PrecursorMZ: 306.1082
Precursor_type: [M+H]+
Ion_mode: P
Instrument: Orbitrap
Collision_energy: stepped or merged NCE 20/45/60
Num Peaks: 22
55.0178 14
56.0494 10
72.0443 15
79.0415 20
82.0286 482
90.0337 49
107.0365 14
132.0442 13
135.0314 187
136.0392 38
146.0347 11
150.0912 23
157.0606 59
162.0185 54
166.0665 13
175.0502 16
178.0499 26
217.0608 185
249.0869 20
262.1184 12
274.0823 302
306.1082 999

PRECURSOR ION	C14H16N3O5+
NEUTRAL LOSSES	CH4O (methanol) to 274.0823
FORMULA	C14H15N3O5
RDBE	9
SMILES	O=c1n(C)c(Oc2cccc(NC(=O)OC)c2)cc(=O)n1C
